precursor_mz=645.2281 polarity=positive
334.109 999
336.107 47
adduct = [2M+Na]+
formula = C15H21NO4S
instrument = Bruker timsTOF Pro 2
collision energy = stepped 20/40/60 eV
ccs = 241.5
